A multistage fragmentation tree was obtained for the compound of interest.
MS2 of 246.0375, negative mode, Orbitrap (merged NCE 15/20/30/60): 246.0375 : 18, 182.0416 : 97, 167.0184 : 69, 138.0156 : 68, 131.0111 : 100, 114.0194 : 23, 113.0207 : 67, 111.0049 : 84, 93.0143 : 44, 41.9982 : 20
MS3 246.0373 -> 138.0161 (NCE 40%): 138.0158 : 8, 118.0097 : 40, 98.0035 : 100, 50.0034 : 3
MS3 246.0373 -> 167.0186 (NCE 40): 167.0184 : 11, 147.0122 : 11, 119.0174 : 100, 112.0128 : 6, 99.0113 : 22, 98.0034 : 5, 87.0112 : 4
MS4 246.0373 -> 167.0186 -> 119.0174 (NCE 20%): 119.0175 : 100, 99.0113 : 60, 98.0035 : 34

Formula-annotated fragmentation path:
C10H7F3NO3- -(C3H5FO3)-> C7H2F2N-
C10H7F3NO3- -(C2H4FO2)-> C8H3F2NO- -(CHFO)-> C7H2FN-
Adduct	[M-H]-
Formula	C10H8F3NO3
Smiles	CC(NC(=O)c1ccc(F)c(F)c1F)C(=O)O
